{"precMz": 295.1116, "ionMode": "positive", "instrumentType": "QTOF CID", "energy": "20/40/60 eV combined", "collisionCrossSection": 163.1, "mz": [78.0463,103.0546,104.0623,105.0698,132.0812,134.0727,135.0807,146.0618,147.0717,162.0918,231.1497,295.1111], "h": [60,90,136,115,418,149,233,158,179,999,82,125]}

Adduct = [M+H]+
Neutral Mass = 294.1038
Precursor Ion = C14H19N2O3S+
Fragments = 162.0918 C10H12NO+; 135.0807 C9H11O+; 132.0812 C9H10N+
Formula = C14H18N2O3S
Rdbe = 7
Groups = methoxy, nitrile, sulfonamide, benzene ring
Smiles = O(C)c1cccc2c1CCN(S(=O)(=O)CCCC#N)C2
